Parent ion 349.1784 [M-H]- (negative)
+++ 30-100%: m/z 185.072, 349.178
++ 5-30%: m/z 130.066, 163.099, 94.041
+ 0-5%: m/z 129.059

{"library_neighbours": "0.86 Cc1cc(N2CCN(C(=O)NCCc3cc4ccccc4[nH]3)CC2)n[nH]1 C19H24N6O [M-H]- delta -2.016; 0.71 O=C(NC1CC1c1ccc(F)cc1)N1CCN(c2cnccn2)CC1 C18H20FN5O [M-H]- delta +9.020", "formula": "C19H22N6O", "name": "N-[2-(1H-indol-2-yl)ethyl]-4-(pyridazin-3-yl)piperazine-1-carboxamide", "smiles": "O=C(NCCc1cc2ccccc2[nH]1)N1CCN(c2cccnn2)CC1", "instrument": "Bruker timsTOF Pro 2", "collision_energy": "20/40/60 eV combined", "ccs": "189.9"}
